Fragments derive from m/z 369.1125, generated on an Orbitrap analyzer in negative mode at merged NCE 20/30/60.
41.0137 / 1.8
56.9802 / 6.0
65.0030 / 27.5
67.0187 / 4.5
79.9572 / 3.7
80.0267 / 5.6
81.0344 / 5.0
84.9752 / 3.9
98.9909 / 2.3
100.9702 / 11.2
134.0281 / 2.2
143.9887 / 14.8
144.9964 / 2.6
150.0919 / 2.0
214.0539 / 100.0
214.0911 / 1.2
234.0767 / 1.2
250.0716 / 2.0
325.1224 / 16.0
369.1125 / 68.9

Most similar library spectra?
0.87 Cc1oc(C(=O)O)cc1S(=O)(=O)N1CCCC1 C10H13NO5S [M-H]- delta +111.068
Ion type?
[M-H]-
What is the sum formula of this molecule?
C16H22N2O6S
Interpreted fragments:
325.1224 C15H21N2O4S-; 214.0539 C9H12NO3S-; 65.0030 C4HO-
Elucidated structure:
Cc1oc(C(=O)N2CCCC(C(=O)O)C2)cc1S(=O)(=O)N1CCCC1
